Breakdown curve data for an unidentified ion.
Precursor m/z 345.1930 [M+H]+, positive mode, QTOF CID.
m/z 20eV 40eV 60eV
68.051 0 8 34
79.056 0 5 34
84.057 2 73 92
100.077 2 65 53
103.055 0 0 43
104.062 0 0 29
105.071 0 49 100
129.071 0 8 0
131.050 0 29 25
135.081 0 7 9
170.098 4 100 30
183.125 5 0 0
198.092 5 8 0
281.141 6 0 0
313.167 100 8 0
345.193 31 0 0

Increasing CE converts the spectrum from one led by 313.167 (C17H21N4O2+) to one led by 105.071 (C8H9+).
Fragments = 313.167 C17H21N4O2+; 170.098 C12H12N+; 131.050 C9H7O+; 105.071 C8H9+; 104.062 C8H8+; 103.055 C8H7+; 100.077 C5H10NO+; 84.057 C3H6N3+
Formula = C18H24N4O3
Smiles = COCc1cccc(CC(=O)N2CC(OC)CC2c2nncn2C)c1
Name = 1-[(2S,4R)-4-methoxy-2-(4-methyl-4H-1,2,4-triazol-3-yl)pyrrolidin-1-yl]-2-[3-(methoxymethyl)phenyl]ethan-1-one
